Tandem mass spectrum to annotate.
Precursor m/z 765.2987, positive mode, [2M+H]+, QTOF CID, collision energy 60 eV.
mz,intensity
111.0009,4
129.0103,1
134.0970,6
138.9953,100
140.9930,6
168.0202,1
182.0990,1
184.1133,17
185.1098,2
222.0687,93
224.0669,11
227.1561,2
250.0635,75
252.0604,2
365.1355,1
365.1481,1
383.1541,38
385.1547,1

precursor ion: C44H47Cl2N4O4+
fragments: 250.0635 C13H13ClNO2+, 222.0687 C12H13ClNO+, 184.1133 C13H14N+, 138.9953 C7H4ClO+, 134.0970 C9H12N+, 111.0009 C6H4Cl+
formula: C22H23ClN2O2
smiles: O=C(Nc1ccc2c(c1)CCC2)C1CCN(C(=O)c2ccc(Cl)cc2)CC1
